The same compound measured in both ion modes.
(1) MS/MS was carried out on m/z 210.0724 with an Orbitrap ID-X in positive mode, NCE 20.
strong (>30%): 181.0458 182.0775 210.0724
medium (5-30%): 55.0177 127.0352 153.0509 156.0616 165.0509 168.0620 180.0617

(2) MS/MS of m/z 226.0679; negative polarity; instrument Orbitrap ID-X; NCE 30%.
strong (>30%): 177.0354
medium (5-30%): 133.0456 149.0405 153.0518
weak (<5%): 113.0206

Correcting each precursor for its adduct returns 227.0757 from 210.0724 as [M+H-H2O]+; 227.0752 from 226.0679 as [M-H]-.
- Elemental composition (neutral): C11H11F2NO2
- Major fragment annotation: from the [M-H]- precursor, 177.0354 C10H6FO2-; 153.0518 C9H7F2-; 149.0405 C9H6FO-; 133.0456 C9H6F-
- Best-matching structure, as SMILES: C1NCC(C(=O)O)C1c1ccc(F)cc1F
- Title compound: (3S,4R)-4-(2,4-DIFLUOROPHENYL)PYRROLIDINE-3-CARBOXYLIC ACID
